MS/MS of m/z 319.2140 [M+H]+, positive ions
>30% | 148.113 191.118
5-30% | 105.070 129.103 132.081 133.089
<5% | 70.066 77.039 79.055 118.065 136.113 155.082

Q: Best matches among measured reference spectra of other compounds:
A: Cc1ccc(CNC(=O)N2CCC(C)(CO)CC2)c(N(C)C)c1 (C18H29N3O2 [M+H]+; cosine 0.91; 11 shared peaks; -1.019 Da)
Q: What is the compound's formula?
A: C17H26N4O2
Q: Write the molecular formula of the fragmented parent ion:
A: C17H27N4O2+
Q: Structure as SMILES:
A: CNC(=O)C1CCCN1C(=O)NCc1ccc(C)cc1N(C)C
Q: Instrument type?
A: Bruker timsTOF Pro 2
Q: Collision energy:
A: stepped 20/40/60 eV
